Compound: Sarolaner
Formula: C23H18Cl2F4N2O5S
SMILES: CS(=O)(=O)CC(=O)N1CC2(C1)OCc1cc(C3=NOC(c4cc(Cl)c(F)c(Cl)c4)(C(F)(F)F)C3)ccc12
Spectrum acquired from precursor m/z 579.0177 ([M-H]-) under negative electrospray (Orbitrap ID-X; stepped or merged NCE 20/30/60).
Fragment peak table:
579.0164, 77 = C23H17Cl2F4N2O5S- / 509.0137, 8 = C22H16Cl2FN2O5S- / 415.0047, 8 / 270.0065, 11 / 148.0069, 100 = C4H6NO3S- / 93.0010, 9 = C2H5O2S-.
